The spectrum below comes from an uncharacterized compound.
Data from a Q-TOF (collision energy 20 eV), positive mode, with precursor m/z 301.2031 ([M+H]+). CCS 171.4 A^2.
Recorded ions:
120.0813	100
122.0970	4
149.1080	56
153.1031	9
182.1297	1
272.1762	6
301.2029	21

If [M+H]+ is correct, the neutral compound is 301.2031 - 1.0073 = 300.1958 Da.
Of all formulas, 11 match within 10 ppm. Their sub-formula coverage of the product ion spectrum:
C14H25FN4O2 -1.1 ppm, 97%
C17H24N4O +2.7 ppm, 100%
C14H28N4OS -8.5 ppm, 97%
Scoring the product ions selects C17H24N4O (mass error +2.7 ppm, RDBE 8).
Going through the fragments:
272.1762 C16H22N3O+, loss of CH3N
153.1031 C8H13N2O+, loss of C9H12N2
149.1080 C9H13N2+, loss of C8H12N2O
122.0970 C8H12N+, loss of C9H13N3O
120.0813 C8H10N+, loss of C9H15N3O
The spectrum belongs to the C17H24N4O compound Cc1ccncc1C(C)NCC1CCCOC1c1cn[nH]c1.
